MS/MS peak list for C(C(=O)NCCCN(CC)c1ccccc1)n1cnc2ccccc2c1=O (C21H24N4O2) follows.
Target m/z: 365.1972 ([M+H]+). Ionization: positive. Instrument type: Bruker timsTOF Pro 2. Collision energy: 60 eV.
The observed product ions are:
#m/z;intensidad
102.0344;96
106.0657;29
129.0456;999
130.0296;379
132.0441;28
159.0563;840
186.0671;23
187.0513;59
